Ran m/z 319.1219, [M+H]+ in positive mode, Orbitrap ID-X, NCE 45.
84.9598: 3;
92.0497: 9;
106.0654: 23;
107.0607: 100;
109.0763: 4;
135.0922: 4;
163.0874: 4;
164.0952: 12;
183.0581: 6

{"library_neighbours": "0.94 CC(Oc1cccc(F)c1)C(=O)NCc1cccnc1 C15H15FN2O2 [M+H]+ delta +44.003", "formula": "C17H19ClN2O2", "name": "2-(4-chloro-3,5-dimethylphenoxy)-N-(pyridin-3-ylmethyl)propanamide", "smiles": "Cc1cc(OC(C)C(=O)NCc2cccnc2)cc(C)c1Cl"}
